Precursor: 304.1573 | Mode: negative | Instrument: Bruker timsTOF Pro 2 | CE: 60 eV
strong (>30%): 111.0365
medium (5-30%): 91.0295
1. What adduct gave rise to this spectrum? [M-H]-
2. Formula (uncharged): C15H20FN5O
3. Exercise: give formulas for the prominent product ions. 111.0365 C5H4FN2-, 91.0295 C5H3N2-
4. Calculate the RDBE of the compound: 8
5. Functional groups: urea, pyridine, pyrazole, aryl fluoride
6. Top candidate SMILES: CCc1nn(C)c(CC)c1CNC(=O)Nc1ccncc1F
